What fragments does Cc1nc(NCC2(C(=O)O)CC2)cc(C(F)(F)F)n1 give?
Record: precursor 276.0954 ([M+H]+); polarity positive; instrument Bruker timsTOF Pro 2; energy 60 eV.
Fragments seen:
#1 m/z:90.016; y:46
#2 m/z:95.011; y:72
#3 m/z:96.006; y:29
#4 m/z:99.036; y:43
#5 m/z:102.016; y:28
#6 m/z:117.027; y:37
#7 m/z:122.022; y:85
#8 m/z:129.027; y:59
#9 m/z:137.033; y:32
#10 m/z:149.033; y:100; id:C5H4F3N2+
#11 m/z:158.054; y:31
#12 m/z:190.059; y:55; id:C7H7F3N3+
